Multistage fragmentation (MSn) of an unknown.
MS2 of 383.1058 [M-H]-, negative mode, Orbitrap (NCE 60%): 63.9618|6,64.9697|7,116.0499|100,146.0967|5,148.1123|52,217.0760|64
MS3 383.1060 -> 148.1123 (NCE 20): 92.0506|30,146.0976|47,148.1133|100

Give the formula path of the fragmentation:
C20H19N2O4S- -(C10H5NO4S)-> C10H14N-
1. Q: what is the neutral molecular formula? C20H20N2O4S
2. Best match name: 2-[butyl(quinolin-8-ylsulfonyl)amino]benzoic acid
3. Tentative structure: CCCCN(c1ccccc1C(=O)O)S(=O)(=O)c1cccc2cccnc12
